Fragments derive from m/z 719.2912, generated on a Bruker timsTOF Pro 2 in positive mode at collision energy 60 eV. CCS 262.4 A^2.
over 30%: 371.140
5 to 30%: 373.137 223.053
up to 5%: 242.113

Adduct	[2M+Na]+
Formula	C18H24N2O3S
Groups	amide, methoxy, benzene ring, thiazole
Smiles	CC(COC)(NC(=O)CCn1c(C)c(C)sc1=O)c1ccccc1
